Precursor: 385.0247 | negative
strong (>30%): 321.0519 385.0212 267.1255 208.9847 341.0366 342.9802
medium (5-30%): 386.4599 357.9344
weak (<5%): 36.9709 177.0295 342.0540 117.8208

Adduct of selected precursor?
[M-H]-
Which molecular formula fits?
C13H14ClF3N2O4S
Determine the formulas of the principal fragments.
341.0366 C12H13ClF3N2O2S-; 321.0519 C12H12F3N2O3S-
Annotated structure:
FC(F)(F)c1ccc(Cl)c(S(=O)(=O)N2CCN(CC(=O)O)CC2)c1
Which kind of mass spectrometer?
Bruker timsTOF Pro 2
Which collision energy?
20 eV
CCS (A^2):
180.9
